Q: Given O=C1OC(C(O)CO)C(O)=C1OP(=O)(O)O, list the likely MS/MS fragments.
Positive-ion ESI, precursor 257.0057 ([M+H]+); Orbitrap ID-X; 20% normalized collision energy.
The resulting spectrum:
<peaks>
57.033 (5) <C3H5O+>
69.033 (6) <C4H5O+>
85.028 (13) <C4H5O2+>
95.013 (19) <C5H3O2+>
97.028 (18) <C5H5O2+>
98.984 (100) <H4O4P+>
113.023 (14) <C5H5O3+>
123.008 (5) <C6H3O3+>
129.018 (8) <C5H5O4+>
141.018 (28) <C6H5O4+>
164.995 (8) <C4H6O5P+>
192.990 (5) <C5H6O6P+>
196.984 (12) <C4H6O7P+>
208.985 (62) <C5H6O7P+>
220.985 (15) <C6H6O7P+>
238.995 (45) <C6H8O8P+>
257.006 (10) <C6H10O9P+>
</peaks>
